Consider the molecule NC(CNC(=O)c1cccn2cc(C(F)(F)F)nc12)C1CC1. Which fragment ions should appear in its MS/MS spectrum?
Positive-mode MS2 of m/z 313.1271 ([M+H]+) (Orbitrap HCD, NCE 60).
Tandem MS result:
65.0385 0.09 | 67.0542 0.31 | 165.0258 0.04 | 183.0364 0.07 | 185.0321 0.68 | 203.0427 0.10 | 212.0431 0.04 | 231.0376 1.00
